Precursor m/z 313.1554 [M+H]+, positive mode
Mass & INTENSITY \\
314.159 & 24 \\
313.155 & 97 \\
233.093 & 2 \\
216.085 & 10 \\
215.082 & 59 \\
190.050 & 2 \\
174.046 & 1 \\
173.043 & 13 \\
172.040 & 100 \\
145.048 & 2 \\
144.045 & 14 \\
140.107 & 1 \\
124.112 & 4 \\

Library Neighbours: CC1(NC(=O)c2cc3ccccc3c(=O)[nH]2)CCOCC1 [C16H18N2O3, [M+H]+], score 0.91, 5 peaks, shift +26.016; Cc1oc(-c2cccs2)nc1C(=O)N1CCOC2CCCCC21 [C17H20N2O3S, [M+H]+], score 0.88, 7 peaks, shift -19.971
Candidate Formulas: C15H21FN2O4 (-1.3 ppm), C18H20N2O3 (+2.3 ppm), C18H20F4 (-6.4 ppm); 36 CHNOPSFCl formulas within 10 ppm
Formula: C18H20N2O3
Precursor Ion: C18H21N2O3+
Fragments: 215.082 C12H11N2O2+, 172.040 C10H6NO2+, 144.045 C9H6NO+
Smiles: O=C(c1cc2ccccc2c(=O)[nH]1)N1CCOC2CCCCC21
Instrument: Bruker timsTOF Pro 2
Collision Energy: 20 eV
Ccs: 172.3
